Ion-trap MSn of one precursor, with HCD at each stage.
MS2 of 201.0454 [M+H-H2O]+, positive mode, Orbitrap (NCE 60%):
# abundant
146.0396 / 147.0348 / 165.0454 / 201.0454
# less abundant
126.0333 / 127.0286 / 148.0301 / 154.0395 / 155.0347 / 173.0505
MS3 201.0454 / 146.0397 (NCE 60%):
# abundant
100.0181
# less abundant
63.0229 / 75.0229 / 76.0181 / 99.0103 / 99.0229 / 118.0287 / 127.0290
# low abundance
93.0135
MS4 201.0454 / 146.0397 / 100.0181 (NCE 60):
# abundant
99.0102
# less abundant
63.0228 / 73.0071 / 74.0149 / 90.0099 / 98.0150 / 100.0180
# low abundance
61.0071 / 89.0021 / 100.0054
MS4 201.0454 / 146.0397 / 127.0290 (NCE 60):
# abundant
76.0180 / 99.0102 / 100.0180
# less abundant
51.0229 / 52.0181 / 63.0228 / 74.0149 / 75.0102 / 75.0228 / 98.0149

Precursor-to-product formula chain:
C11H6FN2O+, minus C2HNO gives C9H5FN+, minus C2H3F gives C7H2N+
1. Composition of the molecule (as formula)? C11H7FN2O2
2. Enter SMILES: O=C(O)c1c(F)cccc1-c1ncccn1
